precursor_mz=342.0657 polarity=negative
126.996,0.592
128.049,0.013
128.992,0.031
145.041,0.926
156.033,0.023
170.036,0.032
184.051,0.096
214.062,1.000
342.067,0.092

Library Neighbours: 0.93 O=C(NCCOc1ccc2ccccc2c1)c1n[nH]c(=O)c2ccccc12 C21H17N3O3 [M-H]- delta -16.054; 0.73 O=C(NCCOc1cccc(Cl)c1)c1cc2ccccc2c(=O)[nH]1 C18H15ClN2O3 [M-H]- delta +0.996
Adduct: [M-H]-
Neutral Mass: 343.0724
Candidate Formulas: C17H14ClN3O3 (+1.8 ppm), C12H19F2NO4S2 (+1.8 ppm), C11H15F2NO9 (+4.3 ppm), C7H17F4N5O2S2 (-8.8 ppm), C10H18F5NO2S2 (+8.9 ppm); 94 CHNOPSFCl formulas within 10 ppm
Formula: C17H14ClN3O3
Smiles: O=C(NCCOc1ccc(Cl)cc1)c1n[nH]c(=O)c2ccccc12
Instrument: Bruker timsTOF Pro 2
Collision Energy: 20/40/60 eV combined
Ccs: 186.2
